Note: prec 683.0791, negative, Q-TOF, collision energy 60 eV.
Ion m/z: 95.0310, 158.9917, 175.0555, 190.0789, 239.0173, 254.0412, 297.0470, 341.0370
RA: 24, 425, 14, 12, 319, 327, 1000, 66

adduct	[2M-H]-
formula	C12H11FN4O5S
fragments	158.9917 C6H4FO2S-
smiles	NC(=O)Cn1cc(NS(=O)(=O)c2cc(F)cc(C(=O)O)c2)cn1
